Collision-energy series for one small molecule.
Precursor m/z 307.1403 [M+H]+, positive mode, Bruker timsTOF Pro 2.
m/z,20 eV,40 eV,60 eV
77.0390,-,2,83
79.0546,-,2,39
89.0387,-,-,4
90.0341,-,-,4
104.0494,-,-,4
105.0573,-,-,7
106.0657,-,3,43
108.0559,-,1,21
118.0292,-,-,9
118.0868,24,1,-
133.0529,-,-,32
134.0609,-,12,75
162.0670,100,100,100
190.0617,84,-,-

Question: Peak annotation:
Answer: 190.0617 C9H8N3O2+; 162.0670 C8H8N3O+; 118.0868 C5H12NO2+; 108.0559 C5H6N3+
Question: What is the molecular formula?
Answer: C14H18N4O4
Question: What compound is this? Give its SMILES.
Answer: n1ccc2[nH]c(C)c(CC(=O)N(CCC)CC(=O)O)c(=O)n12
